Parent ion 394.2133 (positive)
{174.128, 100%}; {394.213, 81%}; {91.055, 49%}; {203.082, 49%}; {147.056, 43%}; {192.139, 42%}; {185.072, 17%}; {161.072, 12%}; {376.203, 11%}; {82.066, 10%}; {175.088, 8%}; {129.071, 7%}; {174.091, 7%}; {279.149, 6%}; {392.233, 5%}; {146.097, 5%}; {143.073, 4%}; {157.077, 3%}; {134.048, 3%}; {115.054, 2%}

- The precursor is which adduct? [M+H]+
- What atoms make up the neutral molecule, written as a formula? C23H27N3O3
- Product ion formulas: 203.082 C11H11N2O2+, 174.128 C12H16N+, 91.055 C7H7+
- Best-matching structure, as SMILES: O=C(CCCc1ccc2[nH]c(=O)[nH]c2c1)N1CCCC(CO)(c2ccccc2)C1
- Which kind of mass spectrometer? Bruker timsTOF Pro 2
- CE: stepped 20/40/60 eV
- CCS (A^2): 190.1
